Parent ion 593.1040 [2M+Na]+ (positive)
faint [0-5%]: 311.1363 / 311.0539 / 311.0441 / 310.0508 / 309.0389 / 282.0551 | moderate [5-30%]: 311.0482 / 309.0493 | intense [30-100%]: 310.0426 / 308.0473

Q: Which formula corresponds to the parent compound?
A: C13H13ClFNO3
Q: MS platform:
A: Bruker timsTOF Pro 2
Q: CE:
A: 40 eV
Q: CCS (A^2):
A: 224.2
